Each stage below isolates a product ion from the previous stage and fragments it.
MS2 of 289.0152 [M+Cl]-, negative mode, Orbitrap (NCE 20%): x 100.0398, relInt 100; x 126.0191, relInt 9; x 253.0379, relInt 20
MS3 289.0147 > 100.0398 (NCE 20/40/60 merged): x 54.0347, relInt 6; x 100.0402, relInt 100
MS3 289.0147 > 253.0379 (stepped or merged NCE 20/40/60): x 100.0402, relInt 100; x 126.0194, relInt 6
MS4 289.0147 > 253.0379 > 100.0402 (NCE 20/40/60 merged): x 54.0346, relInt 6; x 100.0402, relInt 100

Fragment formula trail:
C11H11Cl2N2O3- -(C7H5Cl2NO)-> C4H6NO2-
C11H11Cl2N2O3- -(ClH)-> C11H10ClN2O3- -(C7H4ClNO)-> C4H6NO2-
{"formula": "C11H11ClN2O3", "smiles": "O=C(Nc1ccc(Cl)cc1)NC1(C(=O)O)CC1"}
